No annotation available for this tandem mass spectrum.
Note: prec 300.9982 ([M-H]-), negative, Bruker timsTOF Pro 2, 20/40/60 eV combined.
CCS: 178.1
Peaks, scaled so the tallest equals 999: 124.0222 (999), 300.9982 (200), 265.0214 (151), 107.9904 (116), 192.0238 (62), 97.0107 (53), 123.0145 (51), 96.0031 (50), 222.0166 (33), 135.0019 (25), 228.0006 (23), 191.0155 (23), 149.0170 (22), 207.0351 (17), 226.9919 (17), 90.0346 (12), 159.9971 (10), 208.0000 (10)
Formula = C10H11ClN4OS2
Groups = urea, thiophene, aryl chloride
Smiles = Cc1nnc(NC(=O)N(C)Cc2ccc(Cl)s2)s1
Name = 3-[(5-chlorothiophen-2-yl)methyl]-3-methyl-1-(5-methyl-1,3,4-thiadiazol-2-yl)urea
